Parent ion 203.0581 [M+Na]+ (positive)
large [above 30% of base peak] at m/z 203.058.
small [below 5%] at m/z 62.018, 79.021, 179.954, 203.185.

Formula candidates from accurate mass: C12H8N2 (+0.7 ppm)
Assigned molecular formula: C12H8N2
How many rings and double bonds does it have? 10
Which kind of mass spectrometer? Orbitrap ID-X
Collision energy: NCE 20
